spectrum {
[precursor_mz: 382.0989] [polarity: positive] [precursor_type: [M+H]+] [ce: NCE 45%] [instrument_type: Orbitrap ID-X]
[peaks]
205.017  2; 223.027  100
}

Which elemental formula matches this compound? C17H20ClN3O3S
double_bond_equivalents: 9
functional_groups: amide, sulfone, benzene ring, piperidine, imidazole, aryl chloride
Give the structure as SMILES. CS(=O)(=O)CC1CCN(C(=O)c2cn(-c3cccc(Cl)c3)cn2)CC1
